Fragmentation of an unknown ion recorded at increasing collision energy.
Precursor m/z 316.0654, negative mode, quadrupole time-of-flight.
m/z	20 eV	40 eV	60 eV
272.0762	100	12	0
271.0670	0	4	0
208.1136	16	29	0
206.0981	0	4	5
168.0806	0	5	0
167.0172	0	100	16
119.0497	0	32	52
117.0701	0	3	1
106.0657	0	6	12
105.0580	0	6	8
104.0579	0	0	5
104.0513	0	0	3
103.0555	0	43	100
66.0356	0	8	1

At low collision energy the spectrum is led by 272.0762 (C15H14NO2S-); at high energy, 103.0555 (C8H7-) takes over.
ADDUCT	[M-H]-
FRAGMENTS	272.0762 C15H14NO2S-; 167.0172 C8H7O2S-; 119.0497 C8H7O-; 106.0657 C7H8N-; 103.0555 C8H7-
FORMULA	C16H15NO4S
SMILES	C=Cc1ccc(S(=O)(=O)Nc2cccc(CC(=O)O)c2)cc1
NAME	2-[3-(4-ethenylbenzenesulfonamido)phenyl]acetic acid
